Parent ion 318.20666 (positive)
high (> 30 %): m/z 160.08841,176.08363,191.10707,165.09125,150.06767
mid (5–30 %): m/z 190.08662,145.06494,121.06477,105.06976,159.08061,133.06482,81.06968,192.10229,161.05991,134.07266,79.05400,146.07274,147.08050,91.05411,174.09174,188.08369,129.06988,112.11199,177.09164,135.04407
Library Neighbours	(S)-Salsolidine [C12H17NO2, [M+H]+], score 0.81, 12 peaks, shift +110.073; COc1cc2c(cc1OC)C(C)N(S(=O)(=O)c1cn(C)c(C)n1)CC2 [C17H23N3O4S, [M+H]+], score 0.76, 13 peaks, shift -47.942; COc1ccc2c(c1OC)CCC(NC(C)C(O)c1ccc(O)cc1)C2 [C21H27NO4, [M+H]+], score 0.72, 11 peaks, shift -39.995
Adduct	[M+H]+
Neutral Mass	317.1991
Formula	C19H27NO3
Precursor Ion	C19H28NO3+
Class	Organoheterocyclic compounds > Tetrahydroisoquinolines
Groups	ketone, methoxy, tertiary amine, benzene ring
Smiles	COc1cc2c(cc1OC)C1CC(=O)C(CC(C)C)CN1CC2
Name	Tetrabenazine
Instrument	Orbitrap ID-X
Collision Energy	NCE 60%
